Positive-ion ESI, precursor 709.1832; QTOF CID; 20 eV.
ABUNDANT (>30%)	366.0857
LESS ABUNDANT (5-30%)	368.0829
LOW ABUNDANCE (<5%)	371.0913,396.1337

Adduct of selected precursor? [2M+Na]+. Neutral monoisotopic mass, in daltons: 343.0966. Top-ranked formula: C15H16F3N3OS. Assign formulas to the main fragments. 366.0857 C15H16F3N3NaOS+.
